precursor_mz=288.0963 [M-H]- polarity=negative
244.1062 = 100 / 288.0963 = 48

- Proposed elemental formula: C12H14F3N3O2
- Which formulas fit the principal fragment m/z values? 244.1062 C11H13F3N3-
- Which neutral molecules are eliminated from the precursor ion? CO2 (carbon dioxide) to 244.1062
- Double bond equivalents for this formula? 6
- Detected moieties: carboxylic acid, piperidine, pyrimidine, trifluoromethyl
- Proposed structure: Cc1nc(N2CCCC(C(=O)O)C2)cc(C(F)(F)F)n1
- MS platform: Orbitrap ID-X
- CE: NCE 20%
